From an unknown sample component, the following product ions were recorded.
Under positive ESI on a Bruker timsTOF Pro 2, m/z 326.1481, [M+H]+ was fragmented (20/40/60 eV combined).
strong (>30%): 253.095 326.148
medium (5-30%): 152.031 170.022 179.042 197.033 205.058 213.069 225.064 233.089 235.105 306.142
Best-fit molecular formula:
C16H18F3N3O
Give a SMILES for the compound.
CCNC(=O)C1CCCN(c2ccc(C(F)(F)F)c(C#N)c2)C1
